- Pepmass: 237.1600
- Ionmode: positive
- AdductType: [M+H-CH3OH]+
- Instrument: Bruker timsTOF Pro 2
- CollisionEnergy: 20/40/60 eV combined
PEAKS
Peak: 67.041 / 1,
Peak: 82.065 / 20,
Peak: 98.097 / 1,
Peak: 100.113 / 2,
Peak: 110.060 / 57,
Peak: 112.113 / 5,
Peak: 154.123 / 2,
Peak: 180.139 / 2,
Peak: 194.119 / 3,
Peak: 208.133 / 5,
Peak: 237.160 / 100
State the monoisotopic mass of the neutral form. 268.1787. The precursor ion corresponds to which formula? C13H21N2O2+. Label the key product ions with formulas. 208.133 C12H18NO2+; 110.060 C6H8NO+; 82.065 C5H8N+. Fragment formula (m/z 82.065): C5H8N+. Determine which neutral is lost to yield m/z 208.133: CH3N. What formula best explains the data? C14H24N2O3. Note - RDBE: 4. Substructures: amide; lactam; methoxy; piperidine. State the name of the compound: 1-(2-methoxyethyl)-4-(3-methylpiperidine-1-carbonyl)pyrrolidin-2-one. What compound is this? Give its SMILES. COCCN1CC(C(=O)N2CCCC(C)C2)CC1=O.
